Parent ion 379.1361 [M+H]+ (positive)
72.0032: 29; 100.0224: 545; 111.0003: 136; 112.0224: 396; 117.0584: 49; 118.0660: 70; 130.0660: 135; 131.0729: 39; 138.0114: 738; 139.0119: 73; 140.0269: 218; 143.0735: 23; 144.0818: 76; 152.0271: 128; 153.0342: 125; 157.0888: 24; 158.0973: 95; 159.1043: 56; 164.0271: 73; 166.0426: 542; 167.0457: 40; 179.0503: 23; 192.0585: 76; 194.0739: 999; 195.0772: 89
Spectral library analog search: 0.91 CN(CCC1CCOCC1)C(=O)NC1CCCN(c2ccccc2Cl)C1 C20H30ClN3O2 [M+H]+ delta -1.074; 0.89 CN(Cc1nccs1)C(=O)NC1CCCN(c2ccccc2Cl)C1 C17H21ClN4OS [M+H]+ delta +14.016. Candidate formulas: C18H23ClN4OS (+1.9 ppm), C18H25F3OS2 (-2.8 ppm), C12H28ClN2O7P (-9.1 ppm); 128 CHNOPSFCl formulas within 10 ppm. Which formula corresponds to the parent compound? C18H23ClN4OS. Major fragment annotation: 138.0114 C5H4N3S+, 112.0224 C5H6NS+, 100.0224 C4H6NS+. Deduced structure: Cc1csc(CN(C)C(=O)NC2CCCN(c3ccccc3Cl)C2)n1. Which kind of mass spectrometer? Bruker timsTOF Pro 2. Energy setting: 60 eV. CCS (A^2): 186.8.
